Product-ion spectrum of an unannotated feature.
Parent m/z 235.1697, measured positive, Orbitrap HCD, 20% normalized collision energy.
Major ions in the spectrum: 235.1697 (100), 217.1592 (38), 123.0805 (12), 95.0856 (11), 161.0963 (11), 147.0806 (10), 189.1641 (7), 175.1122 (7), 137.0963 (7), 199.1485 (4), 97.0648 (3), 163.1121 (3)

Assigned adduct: [M+H]+. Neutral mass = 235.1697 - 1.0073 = 234.1624 Da.
For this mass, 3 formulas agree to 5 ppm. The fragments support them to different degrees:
C8H22N6S -1.0 ppm, 10%
C15H22O2 +1.9 ppm, 96%
C12H23FO3 -3.0 ppm, 0%
Assigning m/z 217.1592 as C15H21O+ works for C15H22O2; the same peak has no subformula in C8H22N6S.
Selected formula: C15H22O2 (error +1.9 ppm, RDBE 5).
My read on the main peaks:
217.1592 C15H21O+, loss of water (H2O)
189.1641 C14H21+, loss of CH2O2
175.1122 C12H15O+, loss of C3H8O
161.0963 C11H13O+, loss of C4H10O
147.0806 C10H11O+, loss of C5H12O
123.0805 C8H11O+, loss of C7H12O
95.0856 C7H11+, loss of C8H12O2
The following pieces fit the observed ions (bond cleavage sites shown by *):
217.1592 *C1CCC2=CC(=O)C(=C(C)C)CC2(C)C1C
161.0963 *CC1=CC(=O)C(=C(C)C)CC1(*)C
147.0806 *C1=CC(=O)C(=C(C)C)CC1(*)C
The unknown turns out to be Isopetasol; its formula is C15H22O2 and its SMILES is CC(C)=C1CC2(C)C(=CC1=O)CCC(O)C2C.
Pathway, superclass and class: Terpenoids / Sesquiterpenoids / Eremophilane sesquiterpenoids
Source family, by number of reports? Asteraceae
